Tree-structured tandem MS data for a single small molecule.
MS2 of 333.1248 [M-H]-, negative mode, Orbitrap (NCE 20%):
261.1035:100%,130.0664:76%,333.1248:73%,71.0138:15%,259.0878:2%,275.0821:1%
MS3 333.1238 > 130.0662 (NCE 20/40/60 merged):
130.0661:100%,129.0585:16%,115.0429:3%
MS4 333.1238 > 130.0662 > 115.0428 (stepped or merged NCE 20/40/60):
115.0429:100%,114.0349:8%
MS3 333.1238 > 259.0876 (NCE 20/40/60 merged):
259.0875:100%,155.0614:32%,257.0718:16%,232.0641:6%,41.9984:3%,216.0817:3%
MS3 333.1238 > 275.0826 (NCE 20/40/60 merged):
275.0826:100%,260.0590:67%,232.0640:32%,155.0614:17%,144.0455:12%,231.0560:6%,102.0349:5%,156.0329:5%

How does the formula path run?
C20H17N2O3- -(C11H9NO3)-> C9H8N- -(CH3)-> C8H5N-
C20H17N2O3- -(C3H6O2)-> C17H11N2O-
C20H17N2O3- -(C3H6O)-> C17H11N2O2-
1. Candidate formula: C20H18N2O3
2. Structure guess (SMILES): Cc1[nH]c2ccccc2c1C1c2ccccc2C(=O)N1CCC(=O)O
3. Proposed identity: 3-[1-(2-methyl-1H-indol-3-yl)-3-oxo-1,3-dihydro-2H-isoindol-2-yl]propanoic acid
